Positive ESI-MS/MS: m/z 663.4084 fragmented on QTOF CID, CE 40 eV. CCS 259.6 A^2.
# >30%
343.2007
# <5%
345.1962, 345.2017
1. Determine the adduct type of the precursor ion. [2M+Na]+
2. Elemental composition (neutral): C18H28N2O3
3. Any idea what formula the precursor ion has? C36H56N4NaO6+
